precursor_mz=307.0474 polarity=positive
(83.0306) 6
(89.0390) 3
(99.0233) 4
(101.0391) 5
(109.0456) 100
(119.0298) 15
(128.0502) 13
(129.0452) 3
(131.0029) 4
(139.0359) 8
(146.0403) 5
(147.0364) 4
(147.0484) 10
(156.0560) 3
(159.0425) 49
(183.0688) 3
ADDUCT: [M+H]+
FORMULA: C10H9F3N4O2S
GROUPS: sulfonamide; benzene ring; trifluoromethyl
SMILES: O=S(=O)(Cc1ccccc1C(F)(F)F)Nc1nnc[nH]1
INSTRUMENT: Bruker timsTOF Pro 2
COLLISION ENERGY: 60 eV
CCS: 155.4
